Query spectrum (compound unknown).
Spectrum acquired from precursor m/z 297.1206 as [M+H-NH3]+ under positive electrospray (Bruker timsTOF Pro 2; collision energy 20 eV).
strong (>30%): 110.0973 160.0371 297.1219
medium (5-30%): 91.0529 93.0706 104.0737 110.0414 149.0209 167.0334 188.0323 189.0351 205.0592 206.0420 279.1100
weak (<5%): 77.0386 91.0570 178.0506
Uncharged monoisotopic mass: 313.1402. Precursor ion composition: C15H16F3N2O+. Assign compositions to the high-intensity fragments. 279.1100 C15H14F3N2+; 160.0371 C7H5F3N+; 110.0973 C7H12N+. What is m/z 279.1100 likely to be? C15H14F3N2+. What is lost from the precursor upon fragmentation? H2O (water) to 279.1100. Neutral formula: C15H18F3N3O. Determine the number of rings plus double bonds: 7. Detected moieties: amide, primary amine, pyridine, trifluoromethyl. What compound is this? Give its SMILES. NC1CC(NC(=O)Cc2cccc(C(F)(F)F)n2)C12CCC2.
